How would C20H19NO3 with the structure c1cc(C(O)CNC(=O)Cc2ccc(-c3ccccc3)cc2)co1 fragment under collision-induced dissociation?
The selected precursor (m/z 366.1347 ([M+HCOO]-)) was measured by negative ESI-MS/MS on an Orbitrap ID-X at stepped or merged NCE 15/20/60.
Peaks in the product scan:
(44.9977 100),(152.0347 13),(167.0854 12),(320.1293 24)
